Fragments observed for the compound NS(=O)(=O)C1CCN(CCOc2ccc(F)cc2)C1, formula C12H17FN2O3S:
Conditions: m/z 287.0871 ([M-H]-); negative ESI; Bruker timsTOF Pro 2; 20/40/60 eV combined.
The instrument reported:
78.9737 37 HNO2S-
79.9817 188 H2NO2S-
91.0195 60 C6H3O-
111.0253 999 C6H4FO-
175.0549 218 C6H11N2O2S-
287.0879 842 C12H16FN2O3S-
CCS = 167.1
